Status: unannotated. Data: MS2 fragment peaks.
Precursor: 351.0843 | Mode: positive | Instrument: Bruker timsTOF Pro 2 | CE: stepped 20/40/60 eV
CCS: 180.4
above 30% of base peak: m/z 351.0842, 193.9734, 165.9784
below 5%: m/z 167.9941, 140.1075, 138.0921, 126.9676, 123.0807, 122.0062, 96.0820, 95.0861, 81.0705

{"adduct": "[M+H]+", "formula": "C16H18N2O3S2", "groups": "carboxylic acid; amide; piperidine; thiophene; thiazole", "smiles": "O=C(O)CCC1CCCN(C(=O)c2cnc(-c3ccsc3)s2)C1"}
